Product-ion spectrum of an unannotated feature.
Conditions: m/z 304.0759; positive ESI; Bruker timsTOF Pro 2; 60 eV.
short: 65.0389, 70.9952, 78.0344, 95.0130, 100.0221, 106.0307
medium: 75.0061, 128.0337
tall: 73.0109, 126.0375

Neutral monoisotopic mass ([M+H]+): 304.0759 - 1.0073 = 303.0686 Da
formula_candidates=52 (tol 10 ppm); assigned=C14H13N3O3S; error=+2.8 ppm; rdbe=10
How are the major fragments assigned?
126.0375 C6H8NS+, loss of C8H6N2O3
100.0221 C4H6NS+, loss of C10H8N2O3
It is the C14H13N3O3S compound drawn as Cc1cnc(C(C)NC(=O)c2cc(-c3ccco3)on2)s1.
